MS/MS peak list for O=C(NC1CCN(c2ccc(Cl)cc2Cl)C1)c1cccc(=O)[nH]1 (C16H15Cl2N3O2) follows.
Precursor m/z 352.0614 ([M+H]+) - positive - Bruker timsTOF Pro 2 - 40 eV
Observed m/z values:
94.0296 19.4 / 121.0401 6.4 / 122.0244 13.5 / 144.0815 2.9 / 144.9610 2.7 / 151.0189 5.1 / 163.0513 16.7 / 164.0265 8.6 / 171.9723 55.6 / 173.9881 50.9 / 178.0427 7.8 / 179.0504 10.9 / 179.0830 2.0 / 185.9878 3.7 / 191.0827 2.9 / 212.0037 10.0 / 214.0193 100.0 / 306.0206 2.4 / 352.0621 2.5.
